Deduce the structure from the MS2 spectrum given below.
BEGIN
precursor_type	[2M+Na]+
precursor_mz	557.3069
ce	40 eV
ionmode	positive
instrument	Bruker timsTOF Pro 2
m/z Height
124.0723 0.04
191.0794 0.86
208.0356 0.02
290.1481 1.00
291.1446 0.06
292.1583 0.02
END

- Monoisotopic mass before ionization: 267.1583
- Interpreted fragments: 290.1481 C13H21N3NaO3+
- Calculated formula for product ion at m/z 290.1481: C13H21N3NaO3+
- Suggest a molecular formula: C13H21N3O3
- What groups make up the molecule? carboxylic acid, amide, pyrazole
- Structural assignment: CCCN(CC(=O)O)C(=O)C(C)n1nc(C)cc1C
